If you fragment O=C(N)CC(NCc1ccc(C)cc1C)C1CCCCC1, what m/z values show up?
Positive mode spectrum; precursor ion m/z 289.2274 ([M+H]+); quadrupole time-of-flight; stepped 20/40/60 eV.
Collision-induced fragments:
strong (>30%): 119.086 [C9H11+]
medium (5-30%): 91.054 [C7H7+] 230.191 [C16H24N+] 289.228 [C18H29N2O+]
weak (<5%): 77.039 [C6H5+] 103.054 [C8H7+] 104.062 [C8H8+] 117.071 [C9H9+]
Collision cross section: 174.1
